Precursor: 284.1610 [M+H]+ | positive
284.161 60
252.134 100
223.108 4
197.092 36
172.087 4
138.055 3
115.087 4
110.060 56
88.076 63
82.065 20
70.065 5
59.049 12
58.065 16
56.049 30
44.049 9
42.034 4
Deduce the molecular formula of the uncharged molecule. C13H21N3O4
Q: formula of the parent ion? C13H22N3O4+
List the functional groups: amide, lactam, methoxy
Deduced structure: COCCN1CC(C(=O)N2CCCNC(=O)C2)CC1=O
Proposed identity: 4-[1-(2-methoxyethyl)-5-oxopyrrolidine-3-carbonyl]-1,4-diazepan-2-one
Instrument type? Orbitrap ID-X
CE: NCE 20/30/60 merged
